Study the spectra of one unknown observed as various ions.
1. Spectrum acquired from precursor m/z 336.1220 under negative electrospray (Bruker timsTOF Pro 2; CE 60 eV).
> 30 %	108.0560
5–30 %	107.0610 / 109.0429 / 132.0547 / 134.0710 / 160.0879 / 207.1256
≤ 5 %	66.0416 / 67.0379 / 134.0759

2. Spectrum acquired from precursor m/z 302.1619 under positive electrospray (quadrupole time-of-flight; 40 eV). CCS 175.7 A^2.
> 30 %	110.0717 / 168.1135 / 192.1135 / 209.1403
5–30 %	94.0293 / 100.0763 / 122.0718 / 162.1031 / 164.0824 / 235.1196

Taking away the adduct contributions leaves 301.1526 from 336.1220 as [M+Cl]-; 301.1546 from 302.1619 as [M+H]+.
formula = C15H19N5O2
fragments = from the [M+Cl]- precursor, 207.1256 C10H15N4O-, 160.0879 C9H10N3-, 134.0710 C7H8N3-, 132.0547 C7H6N3-, 108.0560 C5H6N3-
smiles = Cc1nccc(NC2COCCC2NC(=O)c2ccc[nH]2)n1
